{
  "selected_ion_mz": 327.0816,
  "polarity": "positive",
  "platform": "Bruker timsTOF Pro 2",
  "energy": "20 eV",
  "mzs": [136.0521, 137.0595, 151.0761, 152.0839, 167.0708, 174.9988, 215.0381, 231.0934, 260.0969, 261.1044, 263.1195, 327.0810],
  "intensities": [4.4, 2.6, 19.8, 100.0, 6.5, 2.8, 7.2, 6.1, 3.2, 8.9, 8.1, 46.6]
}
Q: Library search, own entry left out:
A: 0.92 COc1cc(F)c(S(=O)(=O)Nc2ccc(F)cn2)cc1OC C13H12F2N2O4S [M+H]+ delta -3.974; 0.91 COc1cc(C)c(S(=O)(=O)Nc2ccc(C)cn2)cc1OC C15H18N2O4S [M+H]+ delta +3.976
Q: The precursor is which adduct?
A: [M+H]+
Q: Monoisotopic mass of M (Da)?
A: 326.0737
Q: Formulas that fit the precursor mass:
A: C12H9F3N6O2 (+1.3 ppm), C14H15FN2O4S (+2.0 ppm), C9H16ClFN6O2S (+4.7 ppm); 87 CHNOPSFCl formulas within 10 ppm
Q: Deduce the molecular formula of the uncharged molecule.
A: C14H15FN2O4S
Q: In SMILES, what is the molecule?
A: COc1cc(C)c(S(=O)(=O)Nc2ccc(F)cn2)cc1OC
Q: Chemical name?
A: N-(5-fluoropyridin-2-yl)-4,5-dimethoxy-2-methylbenzene-1-sulfonamide
